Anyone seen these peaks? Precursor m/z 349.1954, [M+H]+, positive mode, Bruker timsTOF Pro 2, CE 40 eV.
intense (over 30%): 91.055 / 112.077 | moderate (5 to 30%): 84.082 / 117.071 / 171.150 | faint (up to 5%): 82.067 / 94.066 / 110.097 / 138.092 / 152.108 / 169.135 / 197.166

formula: C19H28N2O2S
smiles: CCCNC(=O)C1CCN(C(=O)C(C)SCc2ccccc2)CC1
